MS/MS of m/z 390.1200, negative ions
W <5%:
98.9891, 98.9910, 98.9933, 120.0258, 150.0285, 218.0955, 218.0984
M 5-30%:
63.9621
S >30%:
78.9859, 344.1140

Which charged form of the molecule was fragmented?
[M+HCOO]-
Theoretical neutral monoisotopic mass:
345.1210
Candidate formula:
C16H21F2NO3S
Precursor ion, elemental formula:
C17H22F2NO5S-
Annotate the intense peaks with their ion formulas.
344.1140 C16H20F2NO3S-; 78.9859 CH3O2S-; 63.9621 O2S-
List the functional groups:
amide; sulfone; benzene ring; aryl fluoride
Which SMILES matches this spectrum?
CS(=O)(=O)CCC(=O)NC(c1ccc(F)cc1F)C1CCCC1
Which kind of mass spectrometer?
Bruker timsTOF Pro 2
CE:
20/40/60 eV combined
Collision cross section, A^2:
188.3
